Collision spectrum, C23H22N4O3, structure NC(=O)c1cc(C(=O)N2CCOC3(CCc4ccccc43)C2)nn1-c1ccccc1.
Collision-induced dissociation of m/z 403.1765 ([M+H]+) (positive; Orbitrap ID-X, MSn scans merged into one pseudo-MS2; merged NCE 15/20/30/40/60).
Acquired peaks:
mz I(rel) ion
232.072 100 C11H10N3O3+
275.114 64 C13H15N4O3+
129.070 49 C10H9+
257.103 36 C13H13N4O2+
116.049 29
403.176 25 C23H23N4O3+
189.066 25
128.062 23 C10H8+
213.077 20 C11H9N4O+
171.055 13 C10H7N2O+
89.039 13 C7H5+
142.053 13 C9H6N2+
214.061 12 C11H8N3O2+
44.049 11 C2H6N+
143.060 11 C9H7N2+
95.049 10 C6H7O+
77.039 8 C6H5+
134.060 4
145.065 4 C10H9O+
170.071 3 C10H8N3+
